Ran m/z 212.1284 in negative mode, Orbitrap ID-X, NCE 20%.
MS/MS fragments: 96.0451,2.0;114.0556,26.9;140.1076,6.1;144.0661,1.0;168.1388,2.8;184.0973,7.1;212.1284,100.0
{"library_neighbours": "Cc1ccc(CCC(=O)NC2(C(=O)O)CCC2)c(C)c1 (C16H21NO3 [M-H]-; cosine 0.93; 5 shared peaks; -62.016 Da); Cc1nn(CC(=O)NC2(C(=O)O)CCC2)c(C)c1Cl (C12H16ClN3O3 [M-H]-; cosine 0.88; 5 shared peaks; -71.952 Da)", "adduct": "[M-H]-", "neutral_mass": "213.1365", "candidate_formulas": "C11H19NO3 (-3.8 ppm)", "formula": "C11H19NO3", "smiles": "CC(C)C(C)C(=O)NC1(C(=O)O)CCC1"}
